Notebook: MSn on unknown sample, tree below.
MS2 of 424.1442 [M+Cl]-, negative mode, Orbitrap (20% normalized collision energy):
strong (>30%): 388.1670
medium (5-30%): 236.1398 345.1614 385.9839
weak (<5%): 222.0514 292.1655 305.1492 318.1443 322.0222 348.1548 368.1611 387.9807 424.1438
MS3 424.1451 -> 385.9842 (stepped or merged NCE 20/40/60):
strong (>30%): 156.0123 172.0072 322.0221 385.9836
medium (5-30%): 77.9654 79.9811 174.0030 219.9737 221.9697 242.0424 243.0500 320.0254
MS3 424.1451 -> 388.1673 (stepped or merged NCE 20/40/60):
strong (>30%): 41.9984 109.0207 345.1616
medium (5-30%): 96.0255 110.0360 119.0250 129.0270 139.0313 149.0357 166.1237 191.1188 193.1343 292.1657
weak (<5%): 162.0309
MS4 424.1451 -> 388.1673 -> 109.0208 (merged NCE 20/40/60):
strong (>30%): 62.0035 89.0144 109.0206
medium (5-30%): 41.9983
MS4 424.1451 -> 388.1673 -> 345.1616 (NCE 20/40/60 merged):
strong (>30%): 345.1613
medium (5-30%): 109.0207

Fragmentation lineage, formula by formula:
C17H25ClF2N3O5- -(ClH)-> C17H24F2N3O5- -(CHNO)-> C16H23F2N2O4-
Formula: C17H25F2N3O5
Smiles: C(CCC)(CCC)C(=O)Nc1ccn(C2OC(CO)C(O)C2(F)F)c(=O)n1
